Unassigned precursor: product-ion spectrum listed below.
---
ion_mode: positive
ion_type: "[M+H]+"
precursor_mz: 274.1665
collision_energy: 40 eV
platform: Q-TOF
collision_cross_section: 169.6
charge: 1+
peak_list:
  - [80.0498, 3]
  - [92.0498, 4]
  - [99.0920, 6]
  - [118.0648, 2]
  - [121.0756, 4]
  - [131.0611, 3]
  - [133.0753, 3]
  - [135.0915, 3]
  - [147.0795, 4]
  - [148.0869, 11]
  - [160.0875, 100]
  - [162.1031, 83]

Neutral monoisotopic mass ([M+H]+): 274.1665 - 1.0073 = 273.1592 Da
10 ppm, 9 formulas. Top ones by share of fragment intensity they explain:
C14H19N5O +1.0 ppm, 99%
C11H20FN5O2 -3.2 ppm, 91%
C12H24N3O2P -5.1 ppm, 91%
C13H24ClN3O -5.7 ppm, 4%
The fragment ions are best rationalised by C14H19N5O (delta +1.0 ppm, RDBE 8).
How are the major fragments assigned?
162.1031 C9H12N3+, loss of C5H8N2O
160.0875 C9H10N3+, loss of C5H10N2O
148.0869 C8H10N3+, loss of C6H10N2O
99.0920 C5H11N2+, loss of C9H9N3O
92.0498 C6H6N+, loss of C8H14N4O
Our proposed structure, Cc1nn(C)c2ncc(CN3CC(=O)NC(C)C3)cc12, matches the formula C14H19N5O.
